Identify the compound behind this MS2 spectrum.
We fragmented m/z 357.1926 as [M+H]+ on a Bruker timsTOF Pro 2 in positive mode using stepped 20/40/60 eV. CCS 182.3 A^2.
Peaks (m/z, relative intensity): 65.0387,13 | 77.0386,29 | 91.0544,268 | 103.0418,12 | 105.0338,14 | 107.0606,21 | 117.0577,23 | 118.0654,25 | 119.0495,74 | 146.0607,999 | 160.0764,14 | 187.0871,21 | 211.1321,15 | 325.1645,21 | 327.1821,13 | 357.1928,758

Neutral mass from [M+H]+: 357.1926 - 1.0073 = 356.1853 Da.
There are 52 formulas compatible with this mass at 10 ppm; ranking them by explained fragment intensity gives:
C13H25N8O2P +4.3 ppm, 100%
C12H21FN10O2 +5.7 ppm, 100%
C12H24N10OS -0.6 ppm, 99%
C19H24N4O3 +1.4 ppm, 99%
Candidate C19H24N4O3 preferred (+1.4 ppm, RDBE 10); candidates such as C13H25N8O2P achieve the same coverage only with more heteroatom kinds.
MS2 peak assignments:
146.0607 C9H8NO+, loss of C10H17N3O2
119.0495 C8H7O+, loss of C11H18N4O2
91.0544 C7H7+, loss of C12H18N4O3; benzyl/tropylium
Structural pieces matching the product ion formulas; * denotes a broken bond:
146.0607 *Cc1ccc(OC)c(C#N)c1
119.0495 *Cc1ccc(OC)c(*)c1
The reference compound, COCCn1cc(C2OCCC2NCc2ccc(OC)c(C#N)c2)cn1, has the formula C19H24N4O3.
